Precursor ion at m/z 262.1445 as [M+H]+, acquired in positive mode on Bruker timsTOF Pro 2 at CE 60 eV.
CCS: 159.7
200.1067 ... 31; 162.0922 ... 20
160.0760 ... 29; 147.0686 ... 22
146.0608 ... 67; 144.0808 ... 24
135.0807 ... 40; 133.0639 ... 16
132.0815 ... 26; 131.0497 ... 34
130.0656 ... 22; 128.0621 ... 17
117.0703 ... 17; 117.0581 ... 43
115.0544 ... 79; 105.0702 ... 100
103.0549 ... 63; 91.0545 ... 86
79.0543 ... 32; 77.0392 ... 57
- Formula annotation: C15H19NO3
- Can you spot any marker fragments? 91.0545 = benzyl/tropylium, 77.0392 = phenyl
- Name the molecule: 2-cyclopropyl-2-(5-methoxy-1,2,3,4-tetrahydroisoquinolin-2-yl)acetic acid
- Top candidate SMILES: C1CC1C(C(=O)O)N1CCc2c(cccc2OC)C1
